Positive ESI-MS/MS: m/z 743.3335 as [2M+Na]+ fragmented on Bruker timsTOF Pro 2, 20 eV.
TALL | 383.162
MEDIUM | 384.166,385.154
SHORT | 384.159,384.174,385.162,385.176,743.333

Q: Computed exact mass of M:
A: 360.1719
Q: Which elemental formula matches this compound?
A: C16H28N2O5S
Q: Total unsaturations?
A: 4
